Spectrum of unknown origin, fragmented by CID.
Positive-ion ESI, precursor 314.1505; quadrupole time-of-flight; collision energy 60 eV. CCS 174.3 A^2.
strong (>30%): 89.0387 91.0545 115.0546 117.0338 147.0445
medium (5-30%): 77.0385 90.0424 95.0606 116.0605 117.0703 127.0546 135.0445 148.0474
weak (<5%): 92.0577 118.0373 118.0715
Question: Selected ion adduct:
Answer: [M+H-H2O]+
Question: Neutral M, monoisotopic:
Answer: 331.1532
Question: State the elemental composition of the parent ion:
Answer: C17H20N3O3+
Question: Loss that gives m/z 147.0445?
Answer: C8H13N3O
Question: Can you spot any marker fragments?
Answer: 77.0385 = phenyl
Question: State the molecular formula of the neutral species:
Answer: C17H21N3O4
Question: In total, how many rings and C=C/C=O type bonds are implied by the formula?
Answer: 9
Question: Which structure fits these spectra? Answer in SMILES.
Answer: CCOc1cc(C(=O)N2CCOC(c3nnc(C)o3)C2)ccc1C
